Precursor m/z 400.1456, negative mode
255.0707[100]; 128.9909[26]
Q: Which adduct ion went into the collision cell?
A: [M+HCOO]-
Q: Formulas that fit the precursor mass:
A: C10H22F5N5OS (+2.5 ppm), C17H23ClFN3O2 (+3.1 ppm), C13H21F4N5S (+5.7 ppm), C20H19F2N3O (-6.3 ppm), C14H27ClFN3O2S (-6.4 ppm); 57 CHNOPSFCl formulas within 10 ppm
Q: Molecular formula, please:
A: C17H23ClFN3O2
Q: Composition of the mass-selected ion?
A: C18H24ClFN3O4-
Q: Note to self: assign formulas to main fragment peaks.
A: 255.0707 C12H13ClFN2O-; 128.9909 C6H3ClF-
Q: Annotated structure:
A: CC(C)(C)NC(=O)N1CCC(NC(=O)c2ccc(F)c(Cl)c2)CC1
Q: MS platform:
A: Bruker timsTOF Pro 2
Q: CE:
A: 40 eV
Q: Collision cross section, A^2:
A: 275.4
